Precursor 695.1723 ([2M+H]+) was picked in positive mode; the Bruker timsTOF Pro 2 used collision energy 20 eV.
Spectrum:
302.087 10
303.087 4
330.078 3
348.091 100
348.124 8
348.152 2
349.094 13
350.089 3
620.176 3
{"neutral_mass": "347.0827", "formula": "C17H17NO5S", "fragments": "348.091 C17H18NO5S+, 330.078 C17H16NO4S+", "smiles": "CS(=O)(=O)c1cccc(C(=O)NC(Cc2ccccc2)C(=O)O)c1", "name": "(2S)-2-[(3-methanesulfonylphenyl)formamido]-3-phenylpropanoic acid"}
